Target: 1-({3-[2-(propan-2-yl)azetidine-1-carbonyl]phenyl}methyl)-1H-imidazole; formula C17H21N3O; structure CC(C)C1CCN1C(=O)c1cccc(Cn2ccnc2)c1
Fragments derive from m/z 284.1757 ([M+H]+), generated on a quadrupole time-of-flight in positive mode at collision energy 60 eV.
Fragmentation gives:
high (above 30% of base peak):
91.0548 [C7H7+]
mid (5-30%):
119.0497 [C8H7O+]	90.0471 [C7H6+]
low (below 5%):
89.0396 [C7H5+]	118.0420
